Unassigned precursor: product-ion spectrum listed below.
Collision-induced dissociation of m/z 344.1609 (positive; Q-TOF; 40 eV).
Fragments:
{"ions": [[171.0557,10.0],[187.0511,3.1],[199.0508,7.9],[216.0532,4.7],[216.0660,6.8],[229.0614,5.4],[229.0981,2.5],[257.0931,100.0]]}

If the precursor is [M+H]+, then M = 344.1609 - 1.0073 = 343.1536 Da.
Neutral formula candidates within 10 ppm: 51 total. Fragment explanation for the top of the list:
C11H27ClN5O3P -1.1 ppm, 97%
C18H21N3O4 +1.2 ppm, 100%
C16H26NO5P -3.6 ppm, 95%
C17H26ClNO4 -4.1 ppm, 95%
C16H18FN7O -6.0 ppm, 97%
C18H21N3O4 is favoured by the fragmentation data (+1.2 ppm; RDBE 10).
Observed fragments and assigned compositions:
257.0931 C14H13N2O3+, loss of morpholine (C4H9NO)
229.0614 C12H9N2O3+, loss of C6H13NO
199.0508 C11H7N2O2+, loss of C7H15NO2
187.0511 C10H7N2O2+, loss of C8H15NO2
171.0557 C10H7N2O+, loss of C8H15NO3
Q: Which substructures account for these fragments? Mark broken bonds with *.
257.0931 *C(=O)c1cn(C)nc1-c1ccc2c(c1)OCCCO2
Result: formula C18H21N3O4, SMILES Cn1cc(C(=O)N2CCOCC2)c(-c2ccc3c(c2)OCCCO3)n1
